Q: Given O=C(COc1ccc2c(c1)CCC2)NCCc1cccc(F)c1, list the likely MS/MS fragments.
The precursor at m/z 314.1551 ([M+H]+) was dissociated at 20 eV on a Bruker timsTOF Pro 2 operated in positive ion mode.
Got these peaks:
147.081; 100,
314.156; 94 C19H21FNO2+,
152.088; 83 C9H11FN+,
123.061; 31 C8H8F+,
140.088; 27 C8H11FN+,
135.081; 10 C9H11O+,
175.076; 10 C11H11O2+,
180.082; 9 C10H11FNO+,
119.086; 8,
134.073; 6 C9H10O+,
117.070; 6 C9H9+,
181.090; 3 C10H12FNO+,
122.053; 3 C8H7F+,
91.054; 2 C7H7+
